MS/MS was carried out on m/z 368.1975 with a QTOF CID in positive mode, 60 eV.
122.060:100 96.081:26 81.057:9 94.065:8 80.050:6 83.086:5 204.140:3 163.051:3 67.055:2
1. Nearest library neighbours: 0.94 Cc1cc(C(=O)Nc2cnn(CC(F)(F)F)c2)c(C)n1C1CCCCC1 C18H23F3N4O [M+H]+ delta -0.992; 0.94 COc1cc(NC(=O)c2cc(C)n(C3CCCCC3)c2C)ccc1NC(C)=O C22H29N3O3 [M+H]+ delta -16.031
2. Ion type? [M+H]+
3. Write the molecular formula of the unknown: C21H25N3O3
4. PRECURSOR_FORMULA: C21H26N3O3+
5. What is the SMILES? Cc1cc(C(=O)Nc2ccc3c(c2)NC(=O)CO3)c(C)n1C1CCCCC1
